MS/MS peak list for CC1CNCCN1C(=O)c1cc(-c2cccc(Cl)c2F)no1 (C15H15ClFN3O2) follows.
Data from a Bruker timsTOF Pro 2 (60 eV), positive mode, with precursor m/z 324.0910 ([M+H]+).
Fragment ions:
108.9849	2%,
116.9911	14%,
128.9912	8% C6H3ClF+,
132.0253	12% C8H3FN+,
133.0329	10% C8H4FN+,
140.9913	42%,
141.9864	4%,
168.0022	100% C8H4ClFN+,
195.9968	21% C9H4ClFNO+
CCS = 187.2
